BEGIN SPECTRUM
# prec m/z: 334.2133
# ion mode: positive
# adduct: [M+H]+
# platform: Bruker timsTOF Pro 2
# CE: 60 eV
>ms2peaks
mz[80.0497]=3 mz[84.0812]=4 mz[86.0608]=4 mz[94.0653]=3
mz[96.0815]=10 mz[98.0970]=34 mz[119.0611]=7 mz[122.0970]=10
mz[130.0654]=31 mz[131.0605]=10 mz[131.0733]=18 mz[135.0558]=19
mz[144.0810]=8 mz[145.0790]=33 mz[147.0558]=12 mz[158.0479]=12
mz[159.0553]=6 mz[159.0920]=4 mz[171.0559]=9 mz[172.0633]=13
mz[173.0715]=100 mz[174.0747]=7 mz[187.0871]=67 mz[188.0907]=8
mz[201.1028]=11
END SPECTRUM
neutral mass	333.2052
precursor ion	C18H28N3O3+
fragments	187.0871 C11H11N2O+, 173.0715 C10H9N2O+, 98.0970 C6H12N+
formula	C18H27N3O3
rdbe	7
groups	alcohol, tertiary amine, benzene ring, piperidine, imidazole
smiles	CC(C)OCC(O)CN1CCC(n2c(=O)[nH]c3ccccc32)CC1
name	1-{1-[2-hydroxy-3-(propan-2-yloxy)propyl]piperidin-4-yl}-2,3-dihydro-1H-1,3-benzodiazol-2-one
